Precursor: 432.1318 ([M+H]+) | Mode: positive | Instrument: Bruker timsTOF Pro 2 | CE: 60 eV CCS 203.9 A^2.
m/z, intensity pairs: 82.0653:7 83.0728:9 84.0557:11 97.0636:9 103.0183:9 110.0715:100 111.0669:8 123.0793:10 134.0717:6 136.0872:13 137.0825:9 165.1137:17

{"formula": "C17H20F3N5O3S", "smiles": "Cc1nc(C2CCCN(S(=O)(=O)c3ccc(C(=O)NCC(F)(F)F)cc3)C2)n[nH]1"}
